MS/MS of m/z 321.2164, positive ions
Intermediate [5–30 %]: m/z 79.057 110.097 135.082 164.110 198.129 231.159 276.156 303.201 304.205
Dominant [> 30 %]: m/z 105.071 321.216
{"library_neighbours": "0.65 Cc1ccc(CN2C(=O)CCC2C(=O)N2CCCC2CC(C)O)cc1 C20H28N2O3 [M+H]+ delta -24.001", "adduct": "[M+H]+", "neutral_mass": "320.2100", "formula": "C18H28N2O3", "precursor_ion": "C18H29N2O3+", "fragments": "164.110 C10H14NO+, 135.082 C9H11O+, 110.097 C7H12N+, 105.071 C8H9+, 79.057 C6H7+", "smiles": "COCc1cccc(CN2CCCC(O)(CC(=O)N(C)C)C2)c1", "instrument": "Bruker timsTOF Pro 2", "collision_energy": "20/40/60 eV combined", "ccs": "179.5"}
